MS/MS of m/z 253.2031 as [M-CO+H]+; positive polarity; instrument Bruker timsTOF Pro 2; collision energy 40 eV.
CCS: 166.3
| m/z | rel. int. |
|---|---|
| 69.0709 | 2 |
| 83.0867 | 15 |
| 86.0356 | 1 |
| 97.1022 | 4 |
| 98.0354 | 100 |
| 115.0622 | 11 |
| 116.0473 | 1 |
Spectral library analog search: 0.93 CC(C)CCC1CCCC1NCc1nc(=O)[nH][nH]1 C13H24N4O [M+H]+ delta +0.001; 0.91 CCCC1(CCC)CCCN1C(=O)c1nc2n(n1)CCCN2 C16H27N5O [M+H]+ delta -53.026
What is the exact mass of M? 280.1899
Candidate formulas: C14H24N4O2 (+2.9 ppm), C13H29ClN2O2 (-3.6 ppm), C13H28O6 (+7.7 ppm), C11H28N4O2S (-9.1 ppm); 7 CHNOPSFCl formulas within 10 ppm
What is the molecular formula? C14H24N4O2
Give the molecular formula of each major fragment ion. 98.0354 C3H4N3O+, 97.1022 C7H13+, 83.0867 C6H11+
Double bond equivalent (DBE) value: 5
Tentative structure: OCc1cn(C2CCCN(CCC3CCCO3)C2)nn1
